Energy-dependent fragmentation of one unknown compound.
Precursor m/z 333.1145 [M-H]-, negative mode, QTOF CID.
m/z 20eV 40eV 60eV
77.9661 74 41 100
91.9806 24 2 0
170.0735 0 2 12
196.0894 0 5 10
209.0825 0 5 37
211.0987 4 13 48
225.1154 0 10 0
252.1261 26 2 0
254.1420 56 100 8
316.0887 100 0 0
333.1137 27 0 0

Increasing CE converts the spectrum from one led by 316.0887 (C14H14N5O2S-) to one led by 77.9661 (NO2S-).
Question: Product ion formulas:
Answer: 316.0887 C14H14N5O2S-, 254.1420 C14H16N5-, 252.1261 C14H14N5-, 225.1154 C13H13N4-, 211.0987 C12H11N4-, 196.0894 C12H10N3-, 170.0735 C10H8N3-, 91.9806 CH2NO2S-
Question: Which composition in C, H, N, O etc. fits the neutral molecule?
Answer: C14H18N6O2S
Question: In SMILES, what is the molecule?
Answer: C(CNc1nc(-c2cccnc2)nc2c1CCC2)NS(N)(=O)=O
